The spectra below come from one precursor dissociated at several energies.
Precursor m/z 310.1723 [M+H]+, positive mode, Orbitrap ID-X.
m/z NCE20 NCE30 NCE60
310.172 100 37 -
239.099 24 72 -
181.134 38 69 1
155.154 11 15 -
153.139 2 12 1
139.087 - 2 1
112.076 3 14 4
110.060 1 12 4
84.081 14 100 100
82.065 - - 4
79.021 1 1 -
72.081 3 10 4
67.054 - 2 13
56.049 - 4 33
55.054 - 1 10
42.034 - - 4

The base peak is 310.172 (C16H22F2N3O+) when the collision energy is low and 84.081 (C5H10N+) when it is high.
1. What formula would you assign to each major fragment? 239.099 C12H13F2N2O+; 181.134 C10H17N2O+; 155.154 C9H19N2+; 153.139 C9H17N2+; 112.076 C6H10NO+; 110.060 C6H8NO+; 84.081 C5H10N+; 72.081 C4H10N+
2. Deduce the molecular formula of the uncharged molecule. C16H21F2N3O
3. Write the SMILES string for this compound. O=C(Nc1cc(F)ccc1F)N1CCCC(N2CCCC2)C1
